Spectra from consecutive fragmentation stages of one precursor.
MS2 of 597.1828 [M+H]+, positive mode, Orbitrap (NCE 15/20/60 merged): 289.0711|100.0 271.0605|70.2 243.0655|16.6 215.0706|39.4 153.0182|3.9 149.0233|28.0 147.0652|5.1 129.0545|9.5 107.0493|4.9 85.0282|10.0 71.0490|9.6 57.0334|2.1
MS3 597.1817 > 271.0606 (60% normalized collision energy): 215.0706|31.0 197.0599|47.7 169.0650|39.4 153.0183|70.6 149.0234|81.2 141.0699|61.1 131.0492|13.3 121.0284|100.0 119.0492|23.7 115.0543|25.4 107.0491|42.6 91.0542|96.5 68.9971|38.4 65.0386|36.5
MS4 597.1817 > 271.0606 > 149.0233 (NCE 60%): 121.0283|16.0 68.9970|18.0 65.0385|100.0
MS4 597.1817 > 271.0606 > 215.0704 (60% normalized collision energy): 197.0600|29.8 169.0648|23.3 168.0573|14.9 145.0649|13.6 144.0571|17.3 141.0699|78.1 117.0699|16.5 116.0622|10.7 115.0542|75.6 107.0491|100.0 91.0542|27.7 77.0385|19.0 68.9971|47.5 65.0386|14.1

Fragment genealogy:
C27H33O15+ -(C12H22O10)-> C15H11O5+ -(C7H6O2)-> C8H5O3+
C27H33O15+ -(C12H22O10)-> C15H11O5+ -(C2O2)-> C13H11O3+
Question: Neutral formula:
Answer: C27H32O15
Question: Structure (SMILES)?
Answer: c12c(OC3OC(COC4OC(C)C(O)C(O)C4O)C(O)C(O)C3O)cc(O)cc1OC(O)(Cc1ccc(O)cc1)C2=O
